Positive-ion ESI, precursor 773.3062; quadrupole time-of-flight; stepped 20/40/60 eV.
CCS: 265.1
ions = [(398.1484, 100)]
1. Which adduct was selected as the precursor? [2M+Na]+
2. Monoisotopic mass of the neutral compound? 375.1583
3. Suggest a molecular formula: C22H21N3O3
4. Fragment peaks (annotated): 398.1484 C22H21N3NaO3+
